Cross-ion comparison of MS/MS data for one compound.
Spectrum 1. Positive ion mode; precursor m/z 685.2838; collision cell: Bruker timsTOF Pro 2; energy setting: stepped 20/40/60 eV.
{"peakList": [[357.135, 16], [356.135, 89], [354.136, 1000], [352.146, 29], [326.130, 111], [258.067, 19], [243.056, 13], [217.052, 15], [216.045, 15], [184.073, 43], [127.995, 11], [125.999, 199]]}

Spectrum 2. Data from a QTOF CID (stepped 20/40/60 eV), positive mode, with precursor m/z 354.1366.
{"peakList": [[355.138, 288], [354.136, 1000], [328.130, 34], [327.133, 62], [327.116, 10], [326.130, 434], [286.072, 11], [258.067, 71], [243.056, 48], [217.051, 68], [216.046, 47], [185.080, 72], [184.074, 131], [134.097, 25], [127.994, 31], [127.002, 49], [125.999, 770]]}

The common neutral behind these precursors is 331.1473 from 685.2838 as [2M+Na]+; 331.1474 from 354.1366 as [M+Na]+.
FORMULA: C16H21N5OS
FRAGMENTS: from the [2M+Na]+ precursor, 354.136 C16H21N5NaOS+; 184.073 C10H11NNaO+; 125.999 C3H5NNaOS+
SMILES: CNC(=O)C(Cc1ccccc1)Sc1nnnn1C1CCCC1
